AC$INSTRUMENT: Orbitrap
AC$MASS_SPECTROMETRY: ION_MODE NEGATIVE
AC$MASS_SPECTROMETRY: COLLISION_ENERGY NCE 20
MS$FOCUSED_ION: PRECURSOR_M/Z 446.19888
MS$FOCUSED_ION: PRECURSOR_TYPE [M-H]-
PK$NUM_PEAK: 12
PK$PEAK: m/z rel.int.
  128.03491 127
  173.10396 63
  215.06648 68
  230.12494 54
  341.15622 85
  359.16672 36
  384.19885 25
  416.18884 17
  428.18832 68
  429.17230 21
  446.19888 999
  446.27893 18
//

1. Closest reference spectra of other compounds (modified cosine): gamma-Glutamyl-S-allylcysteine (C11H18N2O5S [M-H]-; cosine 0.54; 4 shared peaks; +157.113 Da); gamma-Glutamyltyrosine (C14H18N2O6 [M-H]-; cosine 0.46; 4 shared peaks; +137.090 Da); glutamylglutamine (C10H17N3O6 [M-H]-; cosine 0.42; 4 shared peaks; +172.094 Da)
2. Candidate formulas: C18H36Cl2FN3O4 (-1.2 ppm), C16H29N7O8 (-3.6 ppm), C24H33NO5S (-4.0 ppm); 71 CHNOPSFCl formulas within 5 ppm
3. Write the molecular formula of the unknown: C16H29N7O8
4. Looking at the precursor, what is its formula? C16H28N7O8-
5. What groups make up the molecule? carboxylic acid, amide, alcohol, primary amine, guanidine
6. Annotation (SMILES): NC(N)=NCCCC(N)C(=O)NCC(=O)NC(CCC(=O)O)C(=O)NC(CO)C(=O)O
7. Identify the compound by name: Arg-gly-glu-ser
